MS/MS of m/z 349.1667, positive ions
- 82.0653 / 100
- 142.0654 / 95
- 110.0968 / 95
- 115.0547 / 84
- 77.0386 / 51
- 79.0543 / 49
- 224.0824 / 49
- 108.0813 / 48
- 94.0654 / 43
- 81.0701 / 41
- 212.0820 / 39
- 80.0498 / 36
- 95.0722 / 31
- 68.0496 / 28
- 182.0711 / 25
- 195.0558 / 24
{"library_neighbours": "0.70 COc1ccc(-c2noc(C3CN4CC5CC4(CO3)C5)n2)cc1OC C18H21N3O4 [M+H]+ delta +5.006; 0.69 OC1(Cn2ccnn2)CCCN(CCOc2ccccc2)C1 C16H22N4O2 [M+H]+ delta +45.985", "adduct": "[M+H]+", "candidate_formulas": "C20H20N4O2 (+2.3 ppm), C20H28OS2 (+3.6 ppm), C18H30Cl2O2 (-8.2 ppm); 61 CHNOPSFCl formulas within 10 ppm", "formula": "C20H20N4O2", "rdbe": "13", "groups": "tertiary amine; benzene ring; pyridine; piperidine; pyrrolidine", "smiles": "c1ccc(Oc2ccc(-c3noc(C45CCCN(CC4)C5)n3)cn2)cc1", "instrument": "Bruker timsTOF Pro 2", "collision_energy": "60 eV", "ccs": "201.5"}
